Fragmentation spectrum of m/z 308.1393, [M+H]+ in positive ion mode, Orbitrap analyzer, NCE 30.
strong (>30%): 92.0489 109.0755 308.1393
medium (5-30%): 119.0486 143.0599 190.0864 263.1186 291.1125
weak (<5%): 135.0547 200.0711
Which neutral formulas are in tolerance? C18H17N3O2 (-0.2 ppm), C10H18F5N3O2 (+0.3 ppm), C9H19FN7O2P (-0.5 ppm), C12H22ClF4NO (-1.9 ppm), C7H20ClF2N7O2 (-4.8 ppm); 17 CHNOPSFCl formulas within 5 ppm
Suggest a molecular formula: C18H17N3O2
Precursor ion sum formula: C18H18N3O2+
Determine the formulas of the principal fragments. 291.1125 C18H15N2O2+, 109.0755 C6H9N2+, 92.0489 C6H6N+
Which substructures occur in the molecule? amide; benzene ring; pyridine
Proposed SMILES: Cc1ccc(-c2cc(CC(=O)NCc3cccnc3)no2)cc1
